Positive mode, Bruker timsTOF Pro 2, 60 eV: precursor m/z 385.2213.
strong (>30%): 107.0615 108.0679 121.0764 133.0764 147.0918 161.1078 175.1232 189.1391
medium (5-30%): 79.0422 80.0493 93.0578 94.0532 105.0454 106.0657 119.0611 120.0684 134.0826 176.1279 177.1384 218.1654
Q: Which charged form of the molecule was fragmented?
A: [M+H]+
Q: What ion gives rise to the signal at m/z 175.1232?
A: C11H15N2+
Q: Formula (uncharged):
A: C19H27F3N4O
Q: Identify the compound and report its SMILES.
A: CN(CCC1CCN(c2ccncc2)CC1)C1CCN(CC(F)(F)F)C1=O
